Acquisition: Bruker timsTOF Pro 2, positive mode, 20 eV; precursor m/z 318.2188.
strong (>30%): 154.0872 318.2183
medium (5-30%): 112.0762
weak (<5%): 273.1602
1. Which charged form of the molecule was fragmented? [M+H]+
2. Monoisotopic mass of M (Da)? 317.2103
3. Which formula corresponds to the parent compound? C18H27N3O2
4. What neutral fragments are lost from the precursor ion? C2H7N (dimethylamine or ethylamine) to 273.1602
5. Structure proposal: O=C1CCCN1C(C)CC(=O)Nc1ccc(CCN(C)C)cc1
